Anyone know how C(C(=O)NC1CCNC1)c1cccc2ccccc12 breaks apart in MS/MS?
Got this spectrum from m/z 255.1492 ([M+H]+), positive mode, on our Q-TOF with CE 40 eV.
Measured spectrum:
abundant [> 30 %]: 141.070 [C11H9+] | less abundant [5–30 %]: 87.092 [C4H11N2+]; 115.055 | low abundance [≤ 5 %]: 70.066 [C4H8N+]
